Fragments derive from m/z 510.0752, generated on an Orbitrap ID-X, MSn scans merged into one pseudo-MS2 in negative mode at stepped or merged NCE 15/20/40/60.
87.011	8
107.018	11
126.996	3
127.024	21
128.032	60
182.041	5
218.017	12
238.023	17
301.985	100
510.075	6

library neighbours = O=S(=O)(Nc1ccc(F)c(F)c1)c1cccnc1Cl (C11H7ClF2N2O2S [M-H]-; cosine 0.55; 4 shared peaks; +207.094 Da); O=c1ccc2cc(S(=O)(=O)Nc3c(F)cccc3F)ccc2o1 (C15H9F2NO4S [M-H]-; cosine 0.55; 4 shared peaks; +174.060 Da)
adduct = [M-H]-
formula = C24H21ClF3NO4S
smiles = CC(c1ccc(F)cc1CCCC(=O)O)N(c1cc(F)ccc1F)S(=O)(=O)c1ccc(Cl)cc1
